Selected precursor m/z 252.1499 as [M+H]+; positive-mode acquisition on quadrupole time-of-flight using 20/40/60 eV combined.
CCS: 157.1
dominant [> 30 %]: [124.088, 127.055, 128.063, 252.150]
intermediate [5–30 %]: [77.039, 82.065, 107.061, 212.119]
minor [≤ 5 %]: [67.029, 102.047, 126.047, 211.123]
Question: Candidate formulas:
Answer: C16H17N3 (+1.5 ppm), C15H22ClN (-5.8 ppm), C10H19F2N3O2 (-7.6 ppm); 7 CHNOPSFCl formulas within 10 ppm
Question: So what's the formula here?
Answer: C16H17N3
Question: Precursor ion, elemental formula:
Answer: C16H18N3+
Question: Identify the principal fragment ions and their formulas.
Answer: 212.119 C13H14N3+; 211.123 C14H15N2+; 128.063 C10H8+; 127.055 C10H7+; 124.088 C6H10N3+; 107.061 C6H7N2+; 102.047 C8H6+; 77.039 C6H5+
Question: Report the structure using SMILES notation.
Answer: C#CCC(Nc1nc(C)cc(C)n1)c1ccccc1
